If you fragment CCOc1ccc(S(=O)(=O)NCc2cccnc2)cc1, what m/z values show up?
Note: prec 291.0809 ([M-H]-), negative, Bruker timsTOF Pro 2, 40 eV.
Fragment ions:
- 63.962=29
- 64.971=548
- 78.035=153
- 92.024=41
- 92.027=269
- 108.022=291
- 108.024=74
- 120.045=57
- 120.051=23
- 121.064=29
- 169.007=80
- 169.010=20
- 185.027=23
- 197.072=999
CCS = 171.7
